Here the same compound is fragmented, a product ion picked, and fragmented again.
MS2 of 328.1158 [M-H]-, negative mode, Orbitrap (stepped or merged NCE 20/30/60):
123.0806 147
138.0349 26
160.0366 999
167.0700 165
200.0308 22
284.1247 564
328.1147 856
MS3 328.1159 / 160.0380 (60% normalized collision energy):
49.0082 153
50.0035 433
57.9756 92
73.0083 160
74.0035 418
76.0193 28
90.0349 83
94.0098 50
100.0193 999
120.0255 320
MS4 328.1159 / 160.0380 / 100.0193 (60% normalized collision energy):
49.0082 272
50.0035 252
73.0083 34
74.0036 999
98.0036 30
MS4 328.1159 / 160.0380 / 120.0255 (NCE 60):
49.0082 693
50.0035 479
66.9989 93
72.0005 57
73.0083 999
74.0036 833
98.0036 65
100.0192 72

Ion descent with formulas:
C16H17F3NO3-, minus C9H12O3 gives C7H5F3N-, minus F3H3 gives C7H2N-
C16H17F3NO3-, minus C9H12O3 gives C7H5F3N-, minus F2H2 gives C7H3FN-
{"formula": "C16H18F3NO3", "smiles": "O=C(O)CC1(CC(=O)Nc2ccc(C(F)(F)F)cc2)CCCC1"}
